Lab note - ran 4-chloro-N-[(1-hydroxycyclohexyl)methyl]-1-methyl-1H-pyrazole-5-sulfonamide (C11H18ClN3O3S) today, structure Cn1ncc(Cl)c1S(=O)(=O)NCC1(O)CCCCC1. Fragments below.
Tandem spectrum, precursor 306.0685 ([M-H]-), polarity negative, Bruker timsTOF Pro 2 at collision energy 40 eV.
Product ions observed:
strong (>30%): 115.0067 193.9797
medium (5-30%): 77.9661 87.9964 178.9680 306.0695
